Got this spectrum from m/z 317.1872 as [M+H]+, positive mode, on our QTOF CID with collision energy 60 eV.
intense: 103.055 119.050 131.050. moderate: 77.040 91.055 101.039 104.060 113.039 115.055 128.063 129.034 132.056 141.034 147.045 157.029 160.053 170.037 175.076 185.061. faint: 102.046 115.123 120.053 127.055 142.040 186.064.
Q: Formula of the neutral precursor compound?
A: C18H24N2O3
Q: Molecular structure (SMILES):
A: CC1CN(C(=O)C2CC2c2ccc3c(c2)OCCO3)CC(C)N1
Q: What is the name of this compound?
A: 1-[2-(2,3-dihydro-1,4-benzodioxin-6-yl)cyclopropanecarbonyl]-3,5-dimethylpiperazine
